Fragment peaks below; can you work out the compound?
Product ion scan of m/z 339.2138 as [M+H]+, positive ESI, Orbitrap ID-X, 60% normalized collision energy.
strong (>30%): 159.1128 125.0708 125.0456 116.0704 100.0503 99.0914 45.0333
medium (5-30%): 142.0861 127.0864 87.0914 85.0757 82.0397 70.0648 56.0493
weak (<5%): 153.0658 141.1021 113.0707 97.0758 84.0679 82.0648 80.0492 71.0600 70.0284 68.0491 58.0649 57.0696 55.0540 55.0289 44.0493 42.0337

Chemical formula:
C15H26N6O3
Groups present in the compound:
amide; methoxy; urea; piperazine
Compound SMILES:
COCC(=O)N1CCN(C(=O)NCc2ncnn2C(C)(C)C)CC1
